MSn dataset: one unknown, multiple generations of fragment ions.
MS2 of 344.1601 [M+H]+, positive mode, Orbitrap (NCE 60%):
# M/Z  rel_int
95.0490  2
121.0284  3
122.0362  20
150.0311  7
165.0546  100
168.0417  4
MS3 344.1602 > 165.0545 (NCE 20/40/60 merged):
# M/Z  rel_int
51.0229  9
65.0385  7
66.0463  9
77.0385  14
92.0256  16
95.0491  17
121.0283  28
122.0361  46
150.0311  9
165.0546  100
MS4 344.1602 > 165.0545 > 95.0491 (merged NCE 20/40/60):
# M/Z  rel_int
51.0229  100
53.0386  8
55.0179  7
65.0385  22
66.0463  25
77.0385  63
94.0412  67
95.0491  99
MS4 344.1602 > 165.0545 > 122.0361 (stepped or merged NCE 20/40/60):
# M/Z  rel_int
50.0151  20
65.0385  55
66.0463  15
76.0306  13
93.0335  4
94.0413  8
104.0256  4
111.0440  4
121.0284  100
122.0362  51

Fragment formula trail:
C18H22N3O4+ -(C9H13N3O)-> C9H9O3+ -(C3H2O2)-> C6H7O+
C18H22N3O4+ -(C9H13N3O)-> C9H9O3+ -(C2H3O)-> C7H6O2+
formula	C18H21N3O4
smiles	c1(OC)c(OC)cccc1C(=O)N1CCCC(Oc2cccnn2)C1
